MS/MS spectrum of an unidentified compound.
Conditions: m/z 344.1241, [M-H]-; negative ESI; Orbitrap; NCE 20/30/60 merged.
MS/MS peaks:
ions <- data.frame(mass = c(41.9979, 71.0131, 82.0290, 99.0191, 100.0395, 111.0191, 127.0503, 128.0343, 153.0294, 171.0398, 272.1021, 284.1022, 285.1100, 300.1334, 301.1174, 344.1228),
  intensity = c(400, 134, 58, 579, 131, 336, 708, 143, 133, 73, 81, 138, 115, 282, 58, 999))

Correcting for [M-H]-, the parent compound comes out at 344.1241 + 1.0073 = 345.1314 Da.
Entry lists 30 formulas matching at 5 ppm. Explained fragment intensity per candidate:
C11H20N7O4P -0.2 ppm, 90%
C15H21F2N3O2S -2.5 ppm, 100%
C17H19N3O5 -3.2 ppm, 100%
Rather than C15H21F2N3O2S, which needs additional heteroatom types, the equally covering C17H19N3O5 is selected (-3.2 ppm, RDBE 10).
Going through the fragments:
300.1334 C16H18N3O3-, loss of carbon dioxide (CO2)
284.1022 C15H14N3O3-, loss of acetic acid (C2H4O2)
128.0343 C5H6NO3-, loss of C12H12N2O2
127.0503 C5H7N2O2-, loss of C12H11NO3
111.0191 C4H3N2O2-, loss of C13H15NO3
99.0191 C3H3N2O2-, loss of C14H15NO3
41.9979 CNO-, loss of C16H18N2O4; cyanate
Substructures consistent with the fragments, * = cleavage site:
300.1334 *CCC1NC(=O)N(CCc2c[nH]c3ccc(OC)cc23)C1=O
284.1022 *CC1NC(=O)N(CCc2c[nH]c3ccc(OC)cc23)C1=O
99.0191 *C1NC(=O)N(*)C1=O
Spectrum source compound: C(Cc1c[nH]c2ccc(OC)cc12)N1C(=O)NC(CCC(=O)O)C1=O, C17H19N3O5.
Classification: Azolidines
